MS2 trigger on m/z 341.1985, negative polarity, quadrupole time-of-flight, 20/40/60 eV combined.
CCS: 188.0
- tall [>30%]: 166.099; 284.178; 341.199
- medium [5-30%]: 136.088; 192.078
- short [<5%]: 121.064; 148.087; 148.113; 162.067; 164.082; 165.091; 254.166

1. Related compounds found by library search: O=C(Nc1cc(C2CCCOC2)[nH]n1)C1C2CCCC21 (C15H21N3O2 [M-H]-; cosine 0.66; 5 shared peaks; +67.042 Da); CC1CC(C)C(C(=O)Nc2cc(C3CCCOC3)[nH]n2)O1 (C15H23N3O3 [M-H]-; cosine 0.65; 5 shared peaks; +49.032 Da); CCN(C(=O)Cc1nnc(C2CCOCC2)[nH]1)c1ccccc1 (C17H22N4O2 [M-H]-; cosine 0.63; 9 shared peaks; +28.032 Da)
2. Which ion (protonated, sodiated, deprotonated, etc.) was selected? [M-H]-
3. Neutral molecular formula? C19H26N4O2
4. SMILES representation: CC(C)c1cccc(N(C)C(=O)Cc2nnc(C3CCOCC3)[nH]2)c1
